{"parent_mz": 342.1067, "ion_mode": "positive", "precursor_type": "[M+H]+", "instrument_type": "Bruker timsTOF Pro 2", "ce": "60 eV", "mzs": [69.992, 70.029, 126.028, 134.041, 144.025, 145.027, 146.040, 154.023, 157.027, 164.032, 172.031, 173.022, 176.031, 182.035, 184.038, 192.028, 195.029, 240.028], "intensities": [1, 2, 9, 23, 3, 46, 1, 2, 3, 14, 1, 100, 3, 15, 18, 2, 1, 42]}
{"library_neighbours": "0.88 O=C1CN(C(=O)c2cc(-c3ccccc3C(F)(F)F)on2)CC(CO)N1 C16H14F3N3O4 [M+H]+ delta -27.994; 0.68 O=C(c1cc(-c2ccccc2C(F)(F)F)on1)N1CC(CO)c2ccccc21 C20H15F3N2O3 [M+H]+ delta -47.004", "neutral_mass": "341.0987", "candidate_formulas": "C15H14F3N3O3 (+2.0 ppm), C10H20F5N3S2 (-7.2 ppm), C18H19N3S2 (-7.7 ppm); 82 CHNOPSFCl formulas within 10 ppm", "formula": "C15H14F3N3O3", "precursor_ion": "C15H15F3N3O3+", "fragments": "240.028 C11H5F3NO2+; 184.038 C9H5F3N+; 145.027 C7H4F3+", "rdbe": "9", "smiles": "CNC(=O)C(C)NC(=O)c1cc(-c2ccccc2C(F)(F)F)on1"}
